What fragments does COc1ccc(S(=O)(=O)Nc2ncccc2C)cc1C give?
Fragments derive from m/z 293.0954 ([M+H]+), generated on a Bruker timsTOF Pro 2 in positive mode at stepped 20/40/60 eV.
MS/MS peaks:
77.0394:78[C6H5+] 80.0502:115[C5H6N+] 81.0580:67 91.0532:351[C7H7+] 105.0343:34[C7H5O+] 106.0417:43[C7H6O+] 107.0611:83[C6H7N2+] 108.0688:372[C6H8N2+] 121.0656:173[C8H9O+] 137.0604:123 149.0717:58 183.0922:95 185.0274:492[C8H9O3S+] 212.0954:158 227.1193:268 293.0961:999[C14H17N2O3S+]
